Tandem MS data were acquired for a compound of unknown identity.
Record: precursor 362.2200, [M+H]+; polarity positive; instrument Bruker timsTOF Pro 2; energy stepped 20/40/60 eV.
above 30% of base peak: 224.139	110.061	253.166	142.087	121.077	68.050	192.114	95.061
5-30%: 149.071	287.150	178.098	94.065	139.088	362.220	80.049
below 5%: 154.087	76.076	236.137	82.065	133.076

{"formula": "C18H27N5O3", "groups": "lactam, methoxy, secondary amine, pyrazole", "smiles": "COCCN1C(=O)CC(CNCc2c(C)noc2C)C1c1cnn(C)c1"}
